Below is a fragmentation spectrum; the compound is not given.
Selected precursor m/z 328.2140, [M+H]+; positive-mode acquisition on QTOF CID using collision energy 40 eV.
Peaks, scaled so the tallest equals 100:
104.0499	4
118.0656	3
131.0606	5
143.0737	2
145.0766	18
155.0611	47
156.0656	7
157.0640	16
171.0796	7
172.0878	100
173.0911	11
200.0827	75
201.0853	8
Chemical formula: C18H25N5O. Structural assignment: CCN(C)C1CCN(C(=O)c2cccc(Nc3cnn(C)c3)c2)C1.
